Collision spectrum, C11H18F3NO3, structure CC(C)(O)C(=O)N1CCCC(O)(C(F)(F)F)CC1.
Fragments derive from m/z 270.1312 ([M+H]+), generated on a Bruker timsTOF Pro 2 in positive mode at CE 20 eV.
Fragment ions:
182.079 100
184.095 12
224.126 41
252.121 47
270.132 54
